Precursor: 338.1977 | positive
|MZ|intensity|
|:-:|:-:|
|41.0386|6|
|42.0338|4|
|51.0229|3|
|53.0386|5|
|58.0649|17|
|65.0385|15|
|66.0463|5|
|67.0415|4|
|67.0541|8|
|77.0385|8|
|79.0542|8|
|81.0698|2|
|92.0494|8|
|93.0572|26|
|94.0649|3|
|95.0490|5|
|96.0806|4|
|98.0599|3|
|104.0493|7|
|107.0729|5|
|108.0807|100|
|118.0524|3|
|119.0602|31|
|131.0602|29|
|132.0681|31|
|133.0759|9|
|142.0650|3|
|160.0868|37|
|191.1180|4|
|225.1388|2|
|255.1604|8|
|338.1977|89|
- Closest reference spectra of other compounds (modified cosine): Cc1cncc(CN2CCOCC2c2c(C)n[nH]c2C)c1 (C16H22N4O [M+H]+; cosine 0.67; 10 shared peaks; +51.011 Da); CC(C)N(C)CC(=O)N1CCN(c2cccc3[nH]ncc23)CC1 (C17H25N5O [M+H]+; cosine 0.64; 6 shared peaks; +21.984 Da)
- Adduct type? [M+H]+
- Neutral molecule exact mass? 337.1903
- Formulas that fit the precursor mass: C19H23N5O (+0.5 ppm), C11H24F5N5O (+1.0 ppm), C15H28FNO6 (+1.1 ppm), C18H28ClN3O (-4.9 ppm); 12 CHNOPSFCl formulas within 5 ppm
- what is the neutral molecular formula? C19H23N5O
- Ion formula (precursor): C19H24N5O+
- Peak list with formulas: 160.0868 C9H10N3+; 132.0681 C8H8N2+; 131.0602 C8H7N2+; 119.0602 C7H7N2+; 108.0807 C7H10N+
- What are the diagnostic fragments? 77.0385 = phenyl
- What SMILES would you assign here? n1oc(C)cc1CN1CC2CN(c3nc4ccccc4n3C)CC2C1
- Instrument: Orbitrap ID-X, MSn scans merged into one pseudo-MS2
- Collision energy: NCE 20/30/40/60 merged
